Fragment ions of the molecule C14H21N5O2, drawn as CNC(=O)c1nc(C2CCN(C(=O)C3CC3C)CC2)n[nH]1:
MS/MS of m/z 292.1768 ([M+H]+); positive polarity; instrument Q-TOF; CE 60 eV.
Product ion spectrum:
{77.0385,12; 80.0499,14 "C5H6N+"; 82.0653,27 "C5H8N+"; 83.0492,20 "C5H7O+"; 94.0652,52 "C6H8N+"; 95.0731,39 "C6H9N+"; 96.0809,14 "C6H10N+"; 106.0654,9 "C7H8N+"; 108.0686,9 "C6H8N2+"; 110.0713,8 "C5H8N3+"; 122.0605,8 "C7H8NO+"; 123.0919,100; 134.0609,10; 136.0876,11 "C7H10N3+"; 162.0665,11 "C8H8N3O+"; 179.0932,33 "C8H11N4O+"}
CCS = 163.8
